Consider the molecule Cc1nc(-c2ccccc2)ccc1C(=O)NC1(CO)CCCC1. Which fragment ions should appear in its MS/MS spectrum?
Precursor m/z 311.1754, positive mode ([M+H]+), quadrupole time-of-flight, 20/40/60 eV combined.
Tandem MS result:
[311.1773, 100%] = C19H23N2O2+ | [213.1032, 34%] = C13H13N2O+ | [196.0766, 36%] = C13H10NO+ | [170.0973, 2%] = C12H12N+ | [168.0816, 39%] = C12H10N+ | [167.0739, 13%] = C12H9N+ | [141.0707, 13%] | [115.0551, 4%]
